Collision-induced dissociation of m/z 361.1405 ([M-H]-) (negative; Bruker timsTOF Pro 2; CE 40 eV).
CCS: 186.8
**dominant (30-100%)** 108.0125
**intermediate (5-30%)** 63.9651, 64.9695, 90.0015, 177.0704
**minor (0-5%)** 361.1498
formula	C16H24F2N2O3S
smiles	CCNS(=O)(=O)C1CCN(Cc2cc(C)c(OC(F)F)c(C)c2)C1
